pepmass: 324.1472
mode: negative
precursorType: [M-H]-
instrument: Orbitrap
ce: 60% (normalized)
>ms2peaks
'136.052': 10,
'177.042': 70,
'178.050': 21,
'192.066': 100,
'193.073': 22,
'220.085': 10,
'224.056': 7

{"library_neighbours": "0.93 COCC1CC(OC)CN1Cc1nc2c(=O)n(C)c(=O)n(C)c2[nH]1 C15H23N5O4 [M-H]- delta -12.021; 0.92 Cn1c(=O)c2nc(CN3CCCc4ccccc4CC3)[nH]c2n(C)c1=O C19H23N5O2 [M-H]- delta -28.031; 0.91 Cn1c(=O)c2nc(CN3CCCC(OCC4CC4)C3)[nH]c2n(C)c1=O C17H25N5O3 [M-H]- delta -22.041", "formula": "C17H19N5O2", "fragments": "220.085 C9H10N5O2-, 193.073 C8H9N4O2-, 192.066 C8H8N4O2-, 178.050 C7H6N4O2-, 177.042 C7H5N4O2-", "name": "8-(3,4-dihydroisoquinolin-2(1H)-ylmethyl)-1,3-dimethyl-3,9-dihydro-1H-purine-2,6-dione", "smiles": "Cn1c(=O)c2[nH]c(CN3CCc4ccccc4C3)nc2n(C)c1=O"}
